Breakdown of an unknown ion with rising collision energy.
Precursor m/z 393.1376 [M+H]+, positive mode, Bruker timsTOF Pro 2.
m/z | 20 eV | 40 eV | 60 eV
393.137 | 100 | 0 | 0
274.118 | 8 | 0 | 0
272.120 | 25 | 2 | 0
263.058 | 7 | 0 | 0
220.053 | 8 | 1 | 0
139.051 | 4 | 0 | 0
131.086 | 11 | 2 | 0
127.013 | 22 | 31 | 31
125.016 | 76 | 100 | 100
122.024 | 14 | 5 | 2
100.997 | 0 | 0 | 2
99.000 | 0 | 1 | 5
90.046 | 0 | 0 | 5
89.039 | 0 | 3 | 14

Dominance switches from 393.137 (C23H22ClN2O2+) to 125.016 (C7H6Cl+) across the collision energy range.
Fragments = 131.086 C10H11+, 125.016 C7H6Cl+, 122.024 C6H4NO2+, 89.039 C7H5+
Formula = C23H21ClN2O2
Name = 1-[(2-chlorophenyl)methyl]-6-oxo-N-[(1-phenylcyclopropyl)methyl]-1,6-dihydropyridine-3-carboxamide
Smiles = c1cccc(C2(CNC(=O)c3ccc(=O)n(Cc4ccccc4Cl)c3)CC2)c1
